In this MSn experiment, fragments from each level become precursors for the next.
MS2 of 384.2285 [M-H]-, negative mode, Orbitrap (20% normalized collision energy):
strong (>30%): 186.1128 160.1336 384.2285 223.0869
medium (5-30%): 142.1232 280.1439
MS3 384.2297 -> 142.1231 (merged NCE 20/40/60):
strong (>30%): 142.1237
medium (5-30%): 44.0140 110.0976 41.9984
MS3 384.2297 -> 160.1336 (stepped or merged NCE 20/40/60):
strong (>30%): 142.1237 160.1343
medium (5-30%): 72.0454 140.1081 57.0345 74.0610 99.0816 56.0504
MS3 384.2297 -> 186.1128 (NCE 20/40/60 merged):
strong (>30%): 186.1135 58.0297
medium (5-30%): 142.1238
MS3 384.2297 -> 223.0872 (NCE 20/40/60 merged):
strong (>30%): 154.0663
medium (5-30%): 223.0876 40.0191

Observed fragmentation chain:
C22H30N3O3- -(C14H14N2O2)-> C8H16NO-
C22H30N3O3- -(C14H12N2O)-> C8H18NO2-
C22H30N3O3- -(C13H14N2)-> C9H16NO3-
C22H30N3O3- -(C8H19NO2)-> C14H11N2O-
{"formula": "C22H31N3O3", "smiles": "CC(NC(=O)NC(CO)CC(O)C(C)(C)C)c1ccc(-c2ccncc2)cc1", "name": "3-(1,4-dihydroxy-5,5-dimethylhexan-2-yl)-1-{1-[4-(pyridin-4-yl)phenyl]ethyl}urea"}
